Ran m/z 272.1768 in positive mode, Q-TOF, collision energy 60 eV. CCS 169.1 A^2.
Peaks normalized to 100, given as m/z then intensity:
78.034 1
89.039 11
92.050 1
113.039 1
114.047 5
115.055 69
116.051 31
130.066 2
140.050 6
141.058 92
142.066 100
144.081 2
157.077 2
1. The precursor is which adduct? [M+H]+
2. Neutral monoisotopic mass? 271.1685
3. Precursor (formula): C16H22N3O+
4. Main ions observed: 142.066 C10H8N+, 141.058 C10H7N+, 140.050 C10H6N+
5. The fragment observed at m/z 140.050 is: C10H6N+
6. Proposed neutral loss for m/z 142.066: C6H14N2O
7. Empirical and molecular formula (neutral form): C16H21N3O
8. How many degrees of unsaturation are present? 8
9. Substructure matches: amide; tertiary amine; benzene ring; pyridine
10. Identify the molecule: 2-{methyl[(quinolin-6-yl)methyl]amino}-N-(propan-2-yl)acetamide
11. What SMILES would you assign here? CC(C)NC(=O)CN(C)Cc1ccc2ncccc2c1
